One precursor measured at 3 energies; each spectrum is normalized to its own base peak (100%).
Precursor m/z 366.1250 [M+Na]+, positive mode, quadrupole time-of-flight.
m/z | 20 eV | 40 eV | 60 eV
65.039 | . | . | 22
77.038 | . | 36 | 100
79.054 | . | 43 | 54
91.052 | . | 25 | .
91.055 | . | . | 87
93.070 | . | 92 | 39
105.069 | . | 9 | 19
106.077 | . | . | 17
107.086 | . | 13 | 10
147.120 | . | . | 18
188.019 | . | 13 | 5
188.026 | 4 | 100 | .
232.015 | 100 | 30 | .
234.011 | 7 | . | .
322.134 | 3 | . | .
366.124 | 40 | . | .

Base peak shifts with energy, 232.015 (C8H7N3NaO2S+) first, then 77.038 (C6H5+) at the top of the ramp.
Q: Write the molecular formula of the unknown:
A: C18H21N3O2S
Q: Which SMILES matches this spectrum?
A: Cn1cc(-c2nc(C(=O)OCC3=CCC4CC3C4(C)C)cs2)cn1
